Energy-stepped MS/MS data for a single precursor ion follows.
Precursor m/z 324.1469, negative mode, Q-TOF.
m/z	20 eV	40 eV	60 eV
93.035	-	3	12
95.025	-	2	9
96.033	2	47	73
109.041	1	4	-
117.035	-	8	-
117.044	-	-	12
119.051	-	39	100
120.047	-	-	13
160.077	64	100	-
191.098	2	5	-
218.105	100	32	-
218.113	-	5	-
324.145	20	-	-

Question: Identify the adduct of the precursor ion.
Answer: [M-H]-
Question: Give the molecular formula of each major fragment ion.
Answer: 160.077 C10H10NO-; 119.051 C8H7O-
Question: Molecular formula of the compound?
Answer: C17H19N5O2
Question: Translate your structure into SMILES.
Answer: CC(NC(=O)NCc1nnc2n1CCC2)c1cc2ccccc2o1
